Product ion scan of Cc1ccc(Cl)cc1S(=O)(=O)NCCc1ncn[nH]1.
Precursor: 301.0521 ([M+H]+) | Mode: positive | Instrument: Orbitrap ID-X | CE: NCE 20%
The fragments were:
dominant (>30%) at m/z 301.0521.
intermediate (5-30%) at m/z 109.0509 110.0587 172.9824.
minor (<5%) at m/z 96.0556 111.0665 141.0101 143.0260 153.0214 175.0286 188.9772 235.0744 272.0257 283.0417.
